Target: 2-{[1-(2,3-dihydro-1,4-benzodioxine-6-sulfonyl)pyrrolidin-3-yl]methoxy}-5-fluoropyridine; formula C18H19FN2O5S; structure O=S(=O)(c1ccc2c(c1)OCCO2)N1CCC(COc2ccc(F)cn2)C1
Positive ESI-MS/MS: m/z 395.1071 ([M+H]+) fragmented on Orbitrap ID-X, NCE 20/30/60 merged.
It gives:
strong (>30%): 163.0501 199.0058 228.0324 282.0796 395.1071
medium (5-30%): 74.0961 82.0648 107.0124 120.0442 151.0389 153.0545 179.0977
weak (<5%): 178.0862 189.1022
